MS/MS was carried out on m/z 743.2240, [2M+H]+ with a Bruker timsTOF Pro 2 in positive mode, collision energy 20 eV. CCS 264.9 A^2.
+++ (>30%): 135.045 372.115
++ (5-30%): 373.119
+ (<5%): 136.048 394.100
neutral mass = 371.1081
formula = C19H15F2N3O3
smiles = Cc1cn(-c2c(F)cccc2F)nc1C(=O)NCc1ccc2c(c1)OCO2
